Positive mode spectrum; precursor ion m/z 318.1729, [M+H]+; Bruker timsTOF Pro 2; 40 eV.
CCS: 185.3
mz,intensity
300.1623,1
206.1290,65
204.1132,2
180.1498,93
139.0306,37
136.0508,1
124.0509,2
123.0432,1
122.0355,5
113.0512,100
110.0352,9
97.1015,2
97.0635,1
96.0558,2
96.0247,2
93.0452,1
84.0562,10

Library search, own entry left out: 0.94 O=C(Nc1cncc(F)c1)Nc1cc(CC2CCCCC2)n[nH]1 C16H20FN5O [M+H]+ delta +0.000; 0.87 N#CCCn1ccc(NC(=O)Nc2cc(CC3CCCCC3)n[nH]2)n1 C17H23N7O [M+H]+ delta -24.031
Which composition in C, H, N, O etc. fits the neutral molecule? C16H20FN5O
Parent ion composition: C16H21FN5O+
2D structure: O=C(Nc1cc(CC2CCCCC2)n[nH]1)Nc1ccncc1F
Give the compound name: 3-[3-(cyclohexylmethyl)-1H-pyrazol-5-yl]-1-(3-fluoropyridin-4-yl)urea
